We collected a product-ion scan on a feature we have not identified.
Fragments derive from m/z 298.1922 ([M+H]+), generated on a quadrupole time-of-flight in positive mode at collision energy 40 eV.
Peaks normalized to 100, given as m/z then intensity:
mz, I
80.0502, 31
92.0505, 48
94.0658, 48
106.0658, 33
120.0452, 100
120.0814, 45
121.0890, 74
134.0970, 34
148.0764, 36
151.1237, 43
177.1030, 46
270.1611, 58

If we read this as [M+H]+, the neutral should be 298.1922 - 1.0073 = 297.1849 Da.
Entry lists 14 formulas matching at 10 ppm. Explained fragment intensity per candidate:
C15H24FN3O2 -1.1 ppm, 82%
C18H23N3O +2.7 ppm, 92%
C16H28NO2P -2.8 ppm, 67%
C15H27N3OS -8.6 ppm, 82%
best_formula=C18H23N3O ppm_error=+2.7 rdbe=9
Peak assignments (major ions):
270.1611 C16H20N3O+, loss of ethylene (C2H4)
121.0890 C8H11N+, loss of C10H13N2O
120.0452 C7H6NO+, loss of C11H18N2
94.0658 C6H8N+, loss of C12H16N2O
92.0505 C6H6N+, loss of C12H18N2O
Assigned: 2-cyclobutyl-N-[2-methyl-2-(pyridin-3-yl)propyl]-1H-pyrrole-3-carboxamide / C18H23N3O / CC(C)(CNC(=O)c1cc[nH]c1C1CCC1)c1cccnc1
